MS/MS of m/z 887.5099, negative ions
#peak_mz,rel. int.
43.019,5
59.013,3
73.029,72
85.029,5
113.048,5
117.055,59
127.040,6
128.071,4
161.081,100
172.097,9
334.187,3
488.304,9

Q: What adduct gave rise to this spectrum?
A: [M+HCOO]-
Q: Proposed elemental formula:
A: C43H74N2O14
Q: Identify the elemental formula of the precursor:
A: C44H75N2O16-
Q: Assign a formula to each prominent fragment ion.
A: 161.081 C7H13O4-, 117.055 C5H9O3-, 73.029 C3H5O2-
Q: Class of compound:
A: Organic oxygen compounds > Organooxygen compounds > Carbohydrates and carbohydrate conjugates
Q: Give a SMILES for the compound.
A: COC1C(O)CC(=O)OC(C)CC=CC=CC(OC2CCC(N(C)C)C(C)O2)C(C)CC(CC=O)C1OC1OC(C)C(OC2CC(C)(O)C(O)C(C)O2)C(N(C)C)C1O
Q: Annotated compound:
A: Spiramycin
Q: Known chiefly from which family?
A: Streptomycetaceae
Q: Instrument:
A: Orbitrap ID-X, MSn scans merged into one pseudo-MS2
Q: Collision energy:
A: merged NCE 15/20/40/60
